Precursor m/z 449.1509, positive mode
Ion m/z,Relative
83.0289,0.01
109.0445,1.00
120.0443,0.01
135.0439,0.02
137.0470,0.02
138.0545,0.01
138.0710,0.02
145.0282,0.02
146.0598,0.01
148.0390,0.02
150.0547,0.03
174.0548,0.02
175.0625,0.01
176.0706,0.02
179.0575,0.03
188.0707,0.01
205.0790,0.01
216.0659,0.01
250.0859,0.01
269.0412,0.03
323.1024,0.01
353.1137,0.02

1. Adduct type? [M+H]+
2. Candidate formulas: C25H21FN2O5 (+0.4 ppm), C22H26Cl2N4O2 (+0.8 ppm), C18H18F2N8O4 (+3.8 ppm); 134 CHNOPSFCl formulas within 5 ppm
3. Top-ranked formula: C25H21FN2O5
4. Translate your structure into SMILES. c12cccc(OCC(=O)Nc3ccc4c(c3)OCO4)c1CCN(Cc1ccc(F)cc1)C2=O
5. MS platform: Orbitrap ID-X
6. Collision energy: NCE 45
